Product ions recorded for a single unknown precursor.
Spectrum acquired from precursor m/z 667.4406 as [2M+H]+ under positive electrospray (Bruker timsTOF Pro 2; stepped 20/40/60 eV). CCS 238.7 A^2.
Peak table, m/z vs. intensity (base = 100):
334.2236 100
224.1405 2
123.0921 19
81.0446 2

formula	C17H27N5O2
smiles	CC(C)n1ccnc1CN1CCCN(C(=O)C2CCC(=O)N2)CC1
